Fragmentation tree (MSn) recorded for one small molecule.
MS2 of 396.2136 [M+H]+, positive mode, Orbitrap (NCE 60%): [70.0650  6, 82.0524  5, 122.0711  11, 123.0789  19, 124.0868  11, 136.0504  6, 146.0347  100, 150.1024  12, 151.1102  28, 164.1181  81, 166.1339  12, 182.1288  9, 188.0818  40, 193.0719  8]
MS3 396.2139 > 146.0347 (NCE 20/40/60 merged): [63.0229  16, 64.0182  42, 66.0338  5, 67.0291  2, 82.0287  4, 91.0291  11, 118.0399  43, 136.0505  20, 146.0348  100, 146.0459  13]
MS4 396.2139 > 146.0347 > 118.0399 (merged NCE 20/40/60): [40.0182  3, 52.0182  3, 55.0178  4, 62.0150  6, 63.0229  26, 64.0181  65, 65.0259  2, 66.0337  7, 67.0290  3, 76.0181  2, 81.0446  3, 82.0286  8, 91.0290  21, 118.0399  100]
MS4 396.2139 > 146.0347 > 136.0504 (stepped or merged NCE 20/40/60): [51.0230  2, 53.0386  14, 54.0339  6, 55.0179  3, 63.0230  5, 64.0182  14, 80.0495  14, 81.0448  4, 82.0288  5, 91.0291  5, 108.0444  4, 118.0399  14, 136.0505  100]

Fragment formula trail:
C20H26N7O2+ -(C13H22N4O)-> C7H4N3O+ -(CO)-> C6H4N3+
{"formula": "C20H25N7O2", "smiles": "Cc1cc(N2CCCC(NC(=O)c3cnc4c(cnn4C(C)C)c3)C2=O)n(C)n1"}
